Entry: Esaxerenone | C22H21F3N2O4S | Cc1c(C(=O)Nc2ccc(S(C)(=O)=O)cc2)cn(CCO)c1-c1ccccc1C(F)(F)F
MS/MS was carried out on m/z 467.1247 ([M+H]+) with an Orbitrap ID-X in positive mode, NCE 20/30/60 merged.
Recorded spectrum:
large (above 30% of base peak): 270.1108 [C14H15F3NO+] | medium (5-30%): 232.0573 [C13H8F2NO+] / 296.0901 / 186.0716 / 230.0980 [C14H13FNO+] / 183.1046 / 232.0936 [C14H12F2N+] / 212.0874 / 467.1260 [C22H22F3N2O4S+] / 210.0916 [C14H12NO+] / 252.0999 [C14H13F3N+] / 182.0966 [C13H12N+] | small (below 5%): 204.0622 [C12H8F2N+] / 108.0444 / 180.0811 [C13H10N+] / 206.0779 [C12H10F2N+]
